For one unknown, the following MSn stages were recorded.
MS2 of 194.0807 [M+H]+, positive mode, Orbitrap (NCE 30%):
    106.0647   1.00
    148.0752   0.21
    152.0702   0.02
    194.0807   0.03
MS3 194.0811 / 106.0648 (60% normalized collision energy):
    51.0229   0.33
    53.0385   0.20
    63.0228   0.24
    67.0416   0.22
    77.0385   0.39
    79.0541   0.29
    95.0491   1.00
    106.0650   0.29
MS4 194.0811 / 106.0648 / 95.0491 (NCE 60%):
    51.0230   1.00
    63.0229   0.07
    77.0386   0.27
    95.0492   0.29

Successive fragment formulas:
C10H12NO3+, minus C3H4O3 gives C7H8N+
Formula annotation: C10H11NO3. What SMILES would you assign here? CC(=O)Nc1ccc(CC(=O)O)cc1. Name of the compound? actarit.
